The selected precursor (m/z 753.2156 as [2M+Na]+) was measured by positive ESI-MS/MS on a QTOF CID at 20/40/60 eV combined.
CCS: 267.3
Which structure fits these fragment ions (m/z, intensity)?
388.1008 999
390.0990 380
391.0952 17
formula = C15H19ClF3N3O2
precursor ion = C30H38Cl2F6N6NaO4+
